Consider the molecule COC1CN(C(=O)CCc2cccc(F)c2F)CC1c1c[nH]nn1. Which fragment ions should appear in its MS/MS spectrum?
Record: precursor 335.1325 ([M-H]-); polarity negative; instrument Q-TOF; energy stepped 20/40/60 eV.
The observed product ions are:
107.0481; 2 | 108.0559; 6 <C5H6N3-> | 135.0675; 17 <C6H7N4-> | 167.0942; 100 <C7H11N4O-> | 290.1396; 5 | 303.1060; 5 <C15H13F2N4O-> | 335.1327; 56 <C16H17F2N4O2->.
Ion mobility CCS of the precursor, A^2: 174.6
